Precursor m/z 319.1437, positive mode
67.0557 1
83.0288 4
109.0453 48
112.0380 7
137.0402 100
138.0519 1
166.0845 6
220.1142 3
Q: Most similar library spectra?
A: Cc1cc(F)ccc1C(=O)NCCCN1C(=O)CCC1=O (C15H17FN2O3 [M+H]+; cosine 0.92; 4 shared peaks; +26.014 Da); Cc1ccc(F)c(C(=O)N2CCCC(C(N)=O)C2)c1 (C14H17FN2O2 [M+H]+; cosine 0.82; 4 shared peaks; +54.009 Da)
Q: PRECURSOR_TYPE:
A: [M+H]+
Q: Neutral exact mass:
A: 318.1355
Q: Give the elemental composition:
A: C15H18F4N2O
Q: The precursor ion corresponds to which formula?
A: C15H19F4N2O+
Q: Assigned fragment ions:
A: 166.0845 C7H11F3N+; 137.0402 C8H6FO+; 112.0380 C3H5F3N+; 109.0453 C7H6F+
Q: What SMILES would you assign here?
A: Cc1ccc(F)cc1C(=O)NC1CCN(CC(F)(F)F)CC1
Q: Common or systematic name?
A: 5-fluoro-2-methyl-N-[1-(2,2,2-trifluoroethyl)piperidin-4-yl]benzamide
Q: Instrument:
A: Bruker timsTOF Pro 2
Q: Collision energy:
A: 40 eV
